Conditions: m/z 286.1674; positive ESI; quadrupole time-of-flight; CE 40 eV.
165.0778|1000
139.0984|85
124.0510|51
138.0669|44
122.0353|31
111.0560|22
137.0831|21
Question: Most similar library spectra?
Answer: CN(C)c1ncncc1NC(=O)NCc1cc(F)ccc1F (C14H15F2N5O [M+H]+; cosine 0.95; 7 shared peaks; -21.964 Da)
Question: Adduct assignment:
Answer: [M+H]+
Question: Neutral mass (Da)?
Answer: 285.1590
Question: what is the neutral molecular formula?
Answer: C15H19N5O
Question: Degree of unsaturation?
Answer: 9
Question: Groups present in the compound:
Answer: urea; benzene ring; pyrimidine
Question: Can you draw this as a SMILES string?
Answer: CC(NC(=O)Nc1cncnc1N(C)C)c1ccccc1
